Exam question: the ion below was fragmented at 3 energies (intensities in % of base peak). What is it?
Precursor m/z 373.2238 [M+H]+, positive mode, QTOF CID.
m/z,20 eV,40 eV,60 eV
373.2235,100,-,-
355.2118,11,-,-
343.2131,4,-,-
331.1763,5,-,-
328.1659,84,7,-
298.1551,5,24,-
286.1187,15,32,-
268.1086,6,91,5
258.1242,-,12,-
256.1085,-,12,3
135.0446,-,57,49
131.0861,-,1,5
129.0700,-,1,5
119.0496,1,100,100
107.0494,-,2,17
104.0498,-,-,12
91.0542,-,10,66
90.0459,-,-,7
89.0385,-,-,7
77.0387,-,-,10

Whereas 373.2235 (C20H29N4O3+) is the most intense fragment under gentle conditions, 119.0496 (C8H7O+) prevails under harsh ones.
- Fragment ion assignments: 355.2118 C20H27N4O2+, 328.1659 C18H22N3O3+, 298.1551 C17H20N3O2+, 286.1187 C15H16N3O3+, 268.1086 C15H14N3O2+, 258.1242 C14H16N3O2+, 256.1085 C14H14N3O2+, 119.0496 C8H7O+
- From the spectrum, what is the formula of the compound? C20H28N4O3
- SMILES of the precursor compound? CC1CCOC1c1nn(Cc2cccc(C(=O)N(C)C)c2)c(=O)n1C(C)C
